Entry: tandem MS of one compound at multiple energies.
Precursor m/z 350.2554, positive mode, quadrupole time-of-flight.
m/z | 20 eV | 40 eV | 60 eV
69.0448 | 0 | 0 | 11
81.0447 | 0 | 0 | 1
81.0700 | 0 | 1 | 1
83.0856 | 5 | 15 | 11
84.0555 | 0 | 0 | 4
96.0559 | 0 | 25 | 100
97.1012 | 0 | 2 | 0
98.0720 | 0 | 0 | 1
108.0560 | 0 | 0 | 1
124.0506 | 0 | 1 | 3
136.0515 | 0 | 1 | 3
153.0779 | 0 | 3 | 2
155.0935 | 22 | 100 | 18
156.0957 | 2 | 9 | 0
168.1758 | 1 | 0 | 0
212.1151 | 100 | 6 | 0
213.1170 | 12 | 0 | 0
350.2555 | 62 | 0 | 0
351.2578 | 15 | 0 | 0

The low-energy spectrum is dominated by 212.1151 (C8H14N5O2+), the high-energy spectrum by 96.0559 (C4H6N3+).
adduct: [M+H]+
fragments: 212.1151 C8H14N5O2+; 155.0935 C6H11N4O+; 96.0559 C4H6N3+; 83.0856 C6H11+; 69.0448 C3H5N2+
formula: C18H31N5O2
smiles: CNC(=O)Cn1cc(NC(=O)CNC2CCCCC2C(C)(C)C)cn1
